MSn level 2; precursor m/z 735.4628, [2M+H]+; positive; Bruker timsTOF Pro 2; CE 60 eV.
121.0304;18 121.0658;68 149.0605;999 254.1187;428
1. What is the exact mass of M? 367.2260
2. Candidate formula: C22H29N3O2
3. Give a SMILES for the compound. C(=O)(Nc1ccc(CN2CCN(CC)CC2)cc1)c1ccccc1OCC
